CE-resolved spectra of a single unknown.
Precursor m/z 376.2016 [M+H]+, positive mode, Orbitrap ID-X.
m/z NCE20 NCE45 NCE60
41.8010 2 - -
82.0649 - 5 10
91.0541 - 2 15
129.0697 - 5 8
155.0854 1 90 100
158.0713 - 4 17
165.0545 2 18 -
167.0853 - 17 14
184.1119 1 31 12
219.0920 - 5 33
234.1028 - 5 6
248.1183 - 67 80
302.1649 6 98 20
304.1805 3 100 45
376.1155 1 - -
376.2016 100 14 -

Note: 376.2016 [C23H26N3O2+] is the top peak at low CE, replaced by 155.0854 [C12H11+] once the energy is high.
- Main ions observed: 304.1805 C20H22N3+, 302.1649 C20H20N3+, 158.0713 C9H8N3+, 155.0854 C12H11+, 91.0541 C7H7+, 82.0649 C5H8N+
- What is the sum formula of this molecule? C23H25N3O2
- Structure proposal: CCOC(=O)c1nc(N2CCC(Cc3ccccc3)CC2)c2ccccc2n1
